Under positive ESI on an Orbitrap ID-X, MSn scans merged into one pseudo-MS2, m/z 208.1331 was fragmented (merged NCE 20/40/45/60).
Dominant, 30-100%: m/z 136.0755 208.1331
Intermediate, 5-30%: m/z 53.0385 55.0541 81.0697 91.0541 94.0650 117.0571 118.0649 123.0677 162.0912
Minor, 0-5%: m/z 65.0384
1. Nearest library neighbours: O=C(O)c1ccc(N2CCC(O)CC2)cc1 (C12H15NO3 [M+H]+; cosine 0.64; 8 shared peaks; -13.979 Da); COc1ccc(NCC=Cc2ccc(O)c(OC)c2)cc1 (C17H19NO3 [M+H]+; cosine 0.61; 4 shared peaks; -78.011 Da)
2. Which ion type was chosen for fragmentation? [M+H]+
3. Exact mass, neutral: 207.1259
4. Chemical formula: C12H17NO2
5. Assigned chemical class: Pyridines and derivatives / Hydropyridines
6. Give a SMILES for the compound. Cc1cc(C2CCCCC2)n(O)c(=O)c1
7. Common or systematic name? Ciclopirox
